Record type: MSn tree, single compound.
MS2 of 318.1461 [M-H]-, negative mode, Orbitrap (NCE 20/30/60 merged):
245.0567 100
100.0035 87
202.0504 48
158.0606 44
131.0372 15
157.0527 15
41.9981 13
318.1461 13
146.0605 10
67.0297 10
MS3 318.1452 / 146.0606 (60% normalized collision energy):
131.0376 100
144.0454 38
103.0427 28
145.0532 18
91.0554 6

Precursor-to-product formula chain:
C16H20N3O4-, minus C7H12N2O3 gives C9H8NO-
Question: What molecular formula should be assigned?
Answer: C16H21N3O4
Question: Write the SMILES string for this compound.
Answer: CC(C)N(C)C(=O)NC(Cc1c[nH]c2ccc(O)cc12)C(=O)O
